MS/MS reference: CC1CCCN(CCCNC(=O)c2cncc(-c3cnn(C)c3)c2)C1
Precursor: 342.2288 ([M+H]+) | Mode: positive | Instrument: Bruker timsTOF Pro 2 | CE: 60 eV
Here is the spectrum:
90.034:31[C6H4N+] 104.050:46 117.046:21[C7H5N2+] 131.061:176[C8H7N2+] 143.049:31 157.064:26 158.072:999[C9H8N3+] 186.067:234[C10H8N3O+]
